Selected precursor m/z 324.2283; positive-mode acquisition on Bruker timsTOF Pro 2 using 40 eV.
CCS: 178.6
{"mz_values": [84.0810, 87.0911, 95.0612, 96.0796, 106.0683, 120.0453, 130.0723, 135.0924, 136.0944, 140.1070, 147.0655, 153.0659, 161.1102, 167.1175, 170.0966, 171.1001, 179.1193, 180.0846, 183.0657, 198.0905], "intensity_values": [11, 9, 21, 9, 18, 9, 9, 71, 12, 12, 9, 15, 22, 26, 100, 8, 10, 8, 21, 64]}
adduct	[M+H]+
formula	C17H29N3O3
smiles	CCOC1CC(O)(CNCC2CCCOC2c2cnn(C)c2)C1
